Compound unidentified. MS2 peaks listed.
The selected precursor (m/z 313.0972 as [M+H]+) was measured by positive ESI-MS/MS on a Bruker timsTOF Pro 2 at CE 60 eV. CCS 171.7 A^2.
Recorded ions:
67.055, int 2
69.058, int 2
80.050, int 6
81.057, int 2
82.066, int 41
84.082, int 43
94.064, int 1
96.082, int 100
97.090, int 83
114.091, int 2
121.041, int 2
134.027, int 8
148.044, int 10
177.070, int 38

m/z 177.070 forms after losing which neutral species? C6H4N2O2. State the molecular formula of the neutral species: C12H16N4O4S. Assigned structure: O=S(N)(=O)C1CCN(Cc2nc(-c3ccco3)no2)CC1.
